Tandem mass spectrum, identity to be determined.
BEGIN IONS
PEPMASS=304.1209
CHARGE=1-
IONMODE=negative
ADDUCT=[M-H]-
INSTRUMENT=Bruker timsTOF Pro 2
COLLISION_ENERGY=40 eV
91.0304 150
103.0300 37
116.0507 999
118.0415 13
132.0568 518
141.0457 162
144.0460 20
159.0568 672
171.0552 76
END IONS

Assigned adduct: [M-H]-. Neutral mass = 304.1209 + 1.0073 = 305.1282 Da.
Even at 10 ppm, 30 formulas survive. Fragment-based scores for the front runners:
C17H15N5O +1.7 ppm, 100%
C14H16FN5O2 -2.1 ppm, 100%
C15H20N3O2P -3.7 ppm, 100%
C16H20ClN3O -4.3 ppm, 100%
Candidate C17H15N5O preferred (+1.7 ppm, RDBE 13); candidates such as C14H16FN5O2 achieve the same coverage only with more heteroatom kinds.
Fragment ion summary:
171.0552 C10H7N2O-, loss of C7H7N3
159.0568 C9H7N2O-, loss of C8H7N3
141.0457 C9H5N2-, loss of C8H9N3O
132.0568 C7H6N3-, loss of C10H8N2O
116.0507 C8H6N-, loss of C9H8N4O
103.0300 C6H3N2-, loss of C11H11N3O
The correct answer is N-(2-{[1,2,4]triazolo[4,3-a]pyridin-3-yl}ethyl)-1H-indole-2-carboxamide, C17H15N5O, SMILES O=C(NCCc1nnc2ccccn12)c1cc2ccccc2[nH]1.
